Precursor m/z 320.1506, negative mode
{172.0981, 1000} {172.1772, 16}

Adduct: [M-H]-
Neutral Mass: 321.1576
Formula: C17H23NO5
Smiles: COc1ccc(CC(=O)N(CCC(=O)O)C2CCOCC2)cc1
Instrument: Bruker timsTOF Pro 2
Collision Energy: 20 eV
Ccs: 185.5
